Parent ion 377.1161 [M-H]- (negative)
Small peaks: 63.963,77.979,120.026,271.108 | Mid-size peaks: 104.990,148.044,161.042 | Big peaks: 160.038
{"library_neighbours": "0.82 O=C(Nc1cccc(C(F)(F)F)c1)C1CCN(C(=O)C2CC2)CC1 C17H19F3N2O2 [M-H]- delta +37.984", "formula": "C16H21F3N2O3S", "fragments": "160.038 C7H5F3N-, 148.044 C5H10NO2S-, 120.026 C7H3FN-, 104.990 C2H3NO2S-, 77.979 CH2O2S-", "groups": "amide; sulfonamide; benzene ring; piperidine; trifluoromethyl", "smiles": "CCCS(=O)(=O)N1CCCC(C(=O)Nc2cccc(C(F)(F)F)c2)C1", "instrument": "Bruker timsTOF Pro 2", "collision_energy": "60 eV", "ccs": "178.9"}
